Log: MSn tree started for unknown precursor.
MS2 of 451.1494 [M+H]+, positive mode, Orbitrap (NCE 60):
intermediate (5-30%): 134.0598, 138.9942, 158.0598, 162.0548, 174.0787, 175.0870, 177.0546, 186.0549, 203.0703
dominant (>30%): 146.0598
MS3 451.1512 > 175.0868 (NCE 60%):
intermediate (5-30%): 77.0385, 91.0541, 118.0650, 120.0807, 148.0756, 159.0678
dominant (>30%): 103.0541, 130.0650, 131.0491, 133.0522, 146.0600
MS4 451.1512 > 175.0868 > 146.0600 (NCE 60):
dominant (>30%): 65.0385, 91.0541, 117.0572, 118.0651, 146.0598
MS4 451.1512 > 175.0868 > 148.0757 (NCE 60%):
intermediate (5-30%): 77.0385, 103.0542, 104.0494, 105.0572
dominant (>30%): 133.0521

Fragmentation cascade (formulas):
C24H23N2O7+ -(C14H12O6)-> C10H11N2O+ -(CH3N)-> C9H8NO+
C24H23N2O7+ -(C14H12O6)-> C10H11N2O+ -(CHN)-> C9H10NO+
Question: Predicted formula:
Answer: C24H22N2O7
Question: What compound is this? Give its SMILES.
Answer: Cc1cc(=O)oc2cc(OC(C)C(=O)NC(Cc3c[nH]c4ccc(O)cc34)C(=O)O)ccc12
Question: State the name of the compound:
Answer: 5-hydroxy-N-{2-[(4-methyl-2-oxo-2H-chromen-7-yl)oxy]propanoyl}tryptophan
